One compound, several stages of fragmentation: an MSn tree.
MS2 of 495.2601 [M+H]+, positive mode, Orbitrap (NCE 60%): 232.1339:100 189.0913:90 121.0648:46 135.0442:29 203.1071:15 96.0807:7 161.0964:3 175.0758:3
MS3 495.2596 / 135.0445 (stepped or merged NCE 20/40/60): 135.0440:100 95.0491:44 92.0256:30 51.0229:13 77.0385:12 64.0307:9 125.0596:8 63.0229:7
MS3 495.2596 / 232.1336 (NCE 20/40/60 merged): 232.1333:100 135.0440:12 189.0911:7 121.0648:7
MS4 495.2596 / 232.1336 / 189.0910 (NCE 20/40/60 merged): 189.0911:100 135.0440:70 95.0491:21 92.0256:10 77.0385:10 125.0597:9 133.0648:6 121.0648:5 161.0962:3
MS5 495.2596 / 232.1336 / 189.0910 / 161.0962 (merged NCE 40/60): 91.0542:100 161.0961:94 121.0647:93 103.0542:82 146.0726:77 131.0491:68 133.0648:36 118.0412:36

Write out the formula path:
C27H35N4O5+, minus C19H28N4O3 gives C8H7O2+
C27H35N4O5+, minus C13H17N3O3 gives C14H18NO2+, minus C2H5N gives C12H13O2+, minus CO gives C11H13O+
Question: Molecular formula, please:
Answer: C27H34N4O5
Question: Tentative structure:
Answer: COc1ccc(C(=O)C2CCN(CC(=O)N(Cc3nc4c(c(=O)[nH]3)COCC4)CC3CC3)CC2)cc1
Question: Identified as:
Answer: NVP-TNKS656
